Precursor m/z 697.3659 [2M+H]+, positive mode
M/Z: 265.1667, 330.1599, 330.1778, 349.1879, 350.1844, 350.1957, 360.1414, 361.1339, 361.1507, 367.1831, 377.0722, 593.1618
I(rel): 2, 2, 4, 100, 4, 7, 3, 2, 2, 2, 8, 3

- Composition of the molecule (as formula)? C17H24N4O4
- Structure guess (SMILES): CNC(=O)NC(=O)CNc1cccc(C(=O)N2CCCC(CO)C2)c1
- Name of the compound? 1-[2-({3-[3-(hydroxymethyl)piperidine-1-carbonyl]phenyl}amino)acetyl]-3-methylurea
- Which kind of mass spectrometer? Bruker timsTOF Pro 2
- Which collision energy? 20 eV
- Collision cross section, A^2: 247.8
